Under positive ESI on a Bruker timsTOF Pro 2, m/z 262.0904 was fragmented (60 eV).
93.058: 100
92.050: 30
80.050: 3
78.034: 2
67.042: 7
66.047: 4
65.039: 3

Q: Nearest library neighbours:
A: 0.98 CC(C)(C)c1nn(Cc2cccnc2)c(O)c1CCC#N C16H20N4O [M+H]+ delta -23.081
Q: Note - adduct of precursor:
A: [M+H]+
Q: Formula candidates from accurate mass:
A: C9H10F3N5O (-2.4 ppm), C8H14F3NO5 (+2.7 ppm), C14H15NO2S (+3.0 ppm), C8H15ClF3N3O (-9.4 ppm), C11H19NO2S2 (-9.9 ppm); 21 CHNOPSFCl formulas within 10 ppm
Q: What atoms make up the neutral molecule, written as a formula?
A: C14H15NO2S
Q: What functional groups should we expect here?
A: sulfone, benzene ring, pyridine
Q: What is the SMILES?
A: Cc1ccc(S(=O)(=O)Cc2ccncc2)cc1C
